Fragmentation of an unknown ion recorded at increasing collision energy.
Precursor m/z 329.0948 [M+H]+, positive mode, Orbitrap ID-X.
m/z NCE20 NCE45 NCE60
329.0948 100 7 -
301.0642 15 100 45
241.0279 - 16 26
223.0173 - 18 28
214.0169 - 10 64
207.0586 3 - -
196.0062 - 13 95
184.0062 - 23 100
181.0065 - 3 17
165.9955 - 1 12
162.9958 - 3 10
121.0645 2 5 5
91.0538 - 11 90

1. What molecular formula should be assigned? C17H16N2O3S
2. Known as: ethyl 2-benzyl-5-methyl-4-oxo-3,4-dihydrothieno[2,3-d]pyrimidine-6-carboxylate
3. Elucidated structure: CCOC(=O)c1sc2nc(Cc3ccccc3)[nH]c(=O)c2c1C
